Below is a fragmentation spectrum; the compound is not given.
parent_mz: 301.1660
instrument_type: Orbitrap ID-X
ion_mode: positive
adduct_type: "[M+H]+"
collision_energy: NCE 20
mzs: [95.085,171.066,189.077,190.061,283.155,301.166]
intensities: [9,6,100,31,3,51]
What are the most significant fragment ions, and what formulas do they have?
189.077 C9H9N4O+; 171.066 C9H7N4+; 95.085 C7H11+
Neutral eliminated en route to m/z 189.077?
C7H12O
From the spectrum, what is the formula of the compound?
C16H20N4O2
Which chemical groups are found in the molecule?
amide, alcohol, pyridine, pyrazole
Compound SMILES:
O=C(NC1CCC(CO)CC1)c1ccc(-c2cn[nH]c2)cn1
